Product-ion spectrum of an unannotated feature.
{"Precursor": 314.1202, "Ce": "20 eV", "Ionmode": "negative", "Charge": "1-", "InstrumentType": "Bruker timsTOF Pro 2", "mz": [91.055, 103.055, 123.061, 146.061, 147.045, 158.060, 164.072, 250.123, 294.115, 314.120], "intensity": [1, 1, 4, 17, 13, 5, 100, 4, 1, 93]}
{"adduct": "[M-H]-", "neutral_mass": "315.1271", "precursor_ion": "C18H17FNO3-", "formula": "C18H18FNO3", "rdbe": "10", "smiles": "CC(C(=O)NC(Cc1ccccc1)C(=O)O)c1ccccc1F"}
